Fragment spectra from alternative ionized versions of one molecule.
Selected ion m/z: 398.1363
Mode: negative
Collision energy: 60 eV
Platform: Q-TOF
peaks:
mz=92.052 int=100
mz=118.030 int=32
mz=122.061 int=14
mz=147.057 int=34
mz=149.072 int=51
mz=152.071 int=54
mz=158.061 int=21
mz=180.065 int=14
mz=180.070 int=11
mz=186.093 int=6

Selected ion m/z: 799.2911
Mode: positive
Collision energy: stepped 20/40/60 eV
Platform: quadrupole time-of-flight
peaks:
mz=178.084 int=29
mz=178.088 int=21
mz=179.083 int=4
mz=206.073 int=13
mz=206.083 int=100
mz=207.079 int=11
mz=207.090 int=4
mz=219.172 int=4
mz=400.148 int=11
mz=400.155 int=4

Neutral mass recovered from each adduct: 399.1436 from 398.1363 as [M-H]-; 399.1419 from 799.2911 as [2M+H]+.
- Molecular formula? C20H21N3O6
- Which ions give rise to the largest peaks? from the [M-H]- precursor, 152.071 C8H10NO2-; 149.072 C8H9N2O-; 147.057 C8H7N2O-; 118.030 C7H4NO-; 92.052 C6H6N-
- Give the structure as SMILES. O=C(O)CNC(=O)c1ccc(NC(=O)C2CCCCN2C(=O)c2ccco2)cc1
- Identify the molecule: 2-({4-[1-(furan-2-carbonyl)piperidine-2-amido]phenyl}formamido)acetic acid
